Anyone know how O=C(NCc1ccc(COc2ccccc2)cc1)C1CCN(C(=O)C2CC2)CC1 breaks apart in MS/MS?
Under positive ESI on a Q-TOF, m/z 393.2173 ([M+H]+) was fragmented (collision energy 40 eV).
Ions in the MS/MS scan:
325.1915:4 231.1491:9 197.0967:26 182.0728:6 180.1029:6 179.0855:8 169.1020:2 167.0860:2 152.1078:14 120.0818:20 112.0766:100 110.0607:4 104.0628:34 84.0812:20 69.0339:4
